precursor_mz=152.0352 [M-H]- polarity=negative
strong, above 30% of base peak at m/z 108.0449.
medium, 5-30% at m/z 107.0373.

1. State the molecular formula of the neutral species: C7H7NO3
2. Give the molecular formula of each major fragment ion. 108.0449 C6H6NO-; 107.0373 C6H5NO-
3. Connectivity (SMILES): O=C(O)Cc1ccc(=O)[nH]c1
4. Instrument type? Orbitrap ID-X
5. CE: 20% (normalized)
